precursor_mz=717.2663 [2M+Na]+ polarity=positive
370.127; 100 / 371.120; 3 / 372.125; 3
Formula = C19H17N5O2
Precursor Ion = C38H34N10NaO4+
Rdbe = 14
Instrument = Bruker timsTOF Pro 2
Collision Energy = 20/40/60 eV combined
Ccs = 249.3
